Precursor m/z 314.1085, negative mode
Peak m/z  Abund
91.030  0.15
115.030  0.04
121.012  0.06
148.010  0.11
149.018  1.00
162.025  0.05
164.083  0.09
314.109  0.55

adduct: [M-H]-
neutral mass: 315.1154
candidate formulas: C15H17N5OS (+1.3 ppm), C13H19FN3O3P (+3.1 ppm), C7H16ClF2N9O (+7.4 ppm), C10H23FN3O3PS (-7.6 ppm), C15H22FNOS2 (+9.8 ppm); 42 CHNOPSFCl formulas within 10 ppm
formula: C15H17N5OS
precursor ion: C15H16N5OS-
fragments: 164.083 C8H10N3O-; 149.018 C7H5N2S-; 148.010 C7H4N2S-; 91.030 C5H3N2-
smiles: n1[nH]ccc1-c1ccc(C(=O)NCCc2c(C)n[nH]c2C)s1
instrument: Bruker timsTOF Pro 2
collision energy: stepped 20/40/60 eV
ccs: 178.3
